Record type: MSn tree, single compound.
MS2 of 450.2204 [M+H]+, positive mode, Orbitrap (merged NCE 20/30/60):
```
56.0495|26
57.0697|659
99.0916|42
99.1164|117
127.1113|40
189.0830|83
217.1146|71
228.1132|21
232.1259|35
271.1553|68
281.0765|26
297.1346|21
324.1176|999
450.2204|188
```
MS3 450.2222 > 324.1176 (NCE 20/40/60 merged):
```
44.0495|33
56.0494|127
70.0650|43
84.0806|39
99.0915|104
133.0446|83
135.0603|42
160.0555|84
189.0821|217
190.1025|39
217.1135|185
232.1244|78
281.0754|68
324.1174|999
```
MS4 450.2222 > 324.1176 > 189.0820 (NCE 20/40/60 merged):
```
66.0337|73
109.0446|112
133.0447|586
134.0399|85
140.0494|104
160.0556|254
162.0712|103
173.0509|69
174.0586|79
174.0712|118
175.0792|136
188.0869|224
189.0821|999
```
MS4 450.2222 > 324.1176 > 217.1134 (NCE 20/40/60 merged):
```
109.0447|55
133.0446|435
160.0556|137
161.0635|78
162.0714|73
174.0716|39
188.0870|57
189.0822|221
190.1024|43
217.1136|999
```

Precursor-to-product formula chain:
C23H33FN3O3S+ -(C8H14O)-> C15H19FN3O2S+ -(C4H9NO2S)-> C11H10FN2+
C23H33FN3O3S+ -(C8H14O)-> C15H19FN3O2S+ -(C2H5NO2S)-> C13H14FN2+
Q: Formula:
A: C23H32FN3O3S
Q: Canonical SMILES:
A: CCCC(CCC)C(=O)N1CCCN(C2=NS(=O)(=O)C(c3ccc(F)cc3)=C2C)CC1
Q: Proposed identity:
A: 1-{4-[5-(4-FLUOROPHENYL)-4-METHYL-1,1-DIOXIDO-3-ISOTHIAZOLYL]-1,4-DIAZEPAN-1-YL}-2-PROPYL-1-PENTANONE
